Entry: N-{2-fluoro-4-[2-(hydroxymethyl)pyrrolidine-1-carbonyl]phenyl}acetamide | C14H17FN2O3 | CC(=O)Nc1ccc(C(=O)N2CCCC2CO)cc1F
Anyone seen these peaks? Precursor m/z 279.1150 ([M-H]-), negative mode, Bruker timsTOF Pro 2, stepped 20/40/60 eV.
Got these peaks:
{122.062, 9}, {132.045, 21} C8H6NO-, {259.107, 100} C14H15N2O3-, {279.118, 5} C14H16FN2O3-
CCS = 172.5
